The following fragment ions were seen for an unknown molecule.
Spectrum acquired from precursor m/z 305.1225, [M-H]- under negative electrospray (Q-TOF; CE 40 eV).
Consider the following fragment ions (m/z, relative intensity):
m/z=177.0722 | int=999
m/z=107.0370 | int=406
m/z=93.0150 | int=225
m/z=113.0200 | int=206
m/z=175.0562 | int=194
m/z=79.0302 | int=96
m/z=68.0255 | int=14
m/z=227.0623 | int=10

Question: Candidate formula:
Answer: C15H16F2N4O
Question: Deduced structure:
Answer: O=C(Cn1ccnn1)NC1(c2ccc(F)cc2F)CCCC1
